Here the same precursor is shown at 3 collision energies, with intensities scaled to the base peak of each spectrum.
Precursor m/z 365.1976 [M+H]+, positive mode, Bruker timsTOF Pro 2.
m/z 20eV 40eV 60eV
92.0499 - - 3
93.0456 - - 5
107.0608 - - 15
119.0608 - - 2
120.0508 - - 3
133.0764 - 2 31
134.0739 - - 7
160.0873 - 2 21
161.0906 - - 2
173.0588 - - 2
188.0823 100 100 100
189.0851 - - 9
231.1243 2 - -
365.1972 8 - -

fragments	188.0823 C10H10N3O+; 160.0873 C9H10N3+
formula	C21H24N4O2
smiles	Cc1cc(C)n2nc(C)c(C(=O)NCCOc3ccc4c(c3)CCC4)c2n1
name	N-[2-(2,3-dihydro-1H-inden-5-yloxy)ethyl]-2,5,7-trimethylpyrazolo[1,5-a]pyrimidine-3-carboxamide
